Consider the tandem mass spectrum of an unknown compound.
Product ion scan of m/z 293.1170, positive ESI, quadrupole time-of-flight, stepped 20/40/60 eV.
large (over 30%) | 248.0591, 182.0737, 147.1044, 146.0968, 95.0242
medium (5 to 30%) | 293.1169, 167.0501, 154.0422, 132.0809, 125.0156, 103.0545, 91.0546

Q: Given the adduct [M+H]+, what is the neutral mass? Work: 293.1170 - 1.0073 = 292.1097 Da.
formula_candidates=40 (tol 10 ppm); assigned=C14H17ClN4O; error=+2.2 ppm; rdbe=8
Going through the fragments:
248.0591 C12H11ClN3O+, loss of dimethylamine or ethylamine (C2H7N)
182.0737 C10H13ClN+, loss of C4H5N3O
147.1044 C10H13N+, loss of C4H5ClN3O
146.0968 C10H12N+, loss of C4H6ClN3O
95.0242 C4H3N2O+, loss of C10H15ClN2
Compound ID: N-[1-(4-chlorophenyl)-2-(dimethylamino)ethyl]-1H-pyrazole-3-carboxamide; molecular formula C14H17ClN4O; SMILES CN(C)CC(NC(=O)c1cc[nH]n1)c1ccc(Cl)cc1
